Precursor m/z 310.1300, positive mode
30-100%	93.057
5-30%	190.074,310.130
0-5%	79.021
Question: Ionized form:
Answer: [M+H]+
Question: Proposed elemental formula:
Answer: C16H15N5O2
Question: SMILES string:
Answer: Cn1nncc1C(=O)Nc1ccc(OCc2ccncc2)cc1
Question: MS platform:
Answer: Orbitrap ID-X
Question: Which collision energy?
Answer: 20% (normalized)
